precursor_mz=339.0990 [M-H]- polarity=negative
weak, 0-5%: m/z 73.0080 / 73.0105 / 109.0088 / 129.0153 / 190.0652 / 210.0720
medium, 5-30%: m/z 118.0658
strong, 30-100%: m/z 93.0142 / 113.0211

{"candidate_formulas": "C9H18FN6O5P (+0.7 ppm), C16H18F2N2O2S (+1.7 ppm), C11H13F5N6O (-2.4 ppm), C22H16N2S (+8.4 ppm), C11H16F4N6S (-9.0 ppm); 88 CHNOPSFCl formulas within 10 ppm", "formula": "C16H18F2N2O2S", "name": "N-{5-[(dimethylamino)methyl]-2-methylphenyl}-2,3-difluorobenzene-1-sulfonamide", "smiles": "Cc1ccc(CN(C)C)cc1NS(=O)(=O)c1cccc(F)c1F", "instrument": "Bruker timsTOF Pro 2", "collision_energy": "60 eV", "ccs": "174.9"}
